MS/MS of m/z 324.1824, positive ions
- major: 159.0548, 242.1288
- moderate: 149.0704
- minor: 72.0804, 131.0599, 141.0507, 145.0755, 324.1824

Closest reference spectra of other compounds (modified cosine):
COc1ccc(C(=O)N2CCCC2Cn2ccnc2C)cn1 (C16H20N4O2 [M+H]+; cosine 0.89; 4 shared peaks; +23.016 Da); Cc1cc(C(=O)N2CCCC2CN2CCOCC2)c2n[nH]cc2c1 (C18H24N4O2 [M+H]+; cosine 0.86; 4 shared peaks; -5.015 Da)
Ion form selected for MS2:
[M+H]+
Proposed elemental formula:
C18H21N5O
Q: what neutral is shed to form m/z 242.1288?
C4H6N2
Functional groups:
amide; benzene ring; pyrrolidine; imidazole
Proposed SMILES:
Cc1nccn1CC1CCCN1C(=O)c1ccc2c(c1)ncn2C
MS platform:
Orbitrap ID-X
Collision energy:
stepped or merged NCE 20/30/60
